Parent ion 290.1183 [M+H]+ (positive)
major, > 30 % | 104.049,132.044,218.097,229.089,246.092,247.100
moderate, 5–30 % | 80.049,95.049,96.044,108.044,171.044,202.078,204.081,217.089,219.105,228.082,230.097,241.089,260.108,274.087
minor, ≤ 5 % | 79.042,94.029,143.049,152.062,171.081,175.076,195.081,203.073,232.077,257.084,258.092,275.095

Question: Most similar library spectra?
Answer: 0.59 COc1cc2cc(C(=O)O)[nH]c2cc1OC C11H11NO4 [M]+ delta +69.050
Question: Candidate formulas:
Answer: C13H21Cl2N3 (-0.8 ppm), C19H15NO2 (+2.6 ppm), C9H16FN7OS (-3.7 ppm); 17 CHNOPSFCl formulas within 5 ppm
Question: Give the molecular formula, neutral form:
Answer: C19H15NO2
Question: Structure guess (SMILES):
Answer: COc1ccc2cc(C(=O)C=Cc3cccnc3)ccc2c1
Question: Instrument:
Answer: Orbitrap ID-X
Question: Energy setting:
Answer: NCE 60%
